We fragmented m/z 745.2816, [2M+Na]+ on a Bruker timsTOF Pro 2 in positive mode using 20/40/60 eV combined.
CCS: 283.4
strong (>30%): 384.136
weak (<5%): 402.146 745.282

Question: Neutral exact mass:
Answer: 361.1460
Question: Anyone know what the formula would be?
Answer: C18H23N3O3S
